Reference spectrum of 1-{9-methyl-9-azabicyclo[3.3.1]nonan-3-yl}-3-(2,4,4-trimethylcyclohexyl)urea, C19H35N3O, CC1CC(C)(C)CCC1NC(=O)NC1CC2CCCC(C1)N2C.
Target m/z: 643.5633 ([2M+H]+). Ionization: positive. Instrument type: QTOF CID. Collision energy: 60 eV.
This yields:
m/z 138.1290 i 0.111 id C9H16N+, m/z 181.1346 i 0.123 id C10H17N2O+, m/z 291.2429 i 0.020 id C18H31N2O+, m/z 322.2861 i 1.000 id C19H36N3O+
CCS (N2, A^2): 274.7
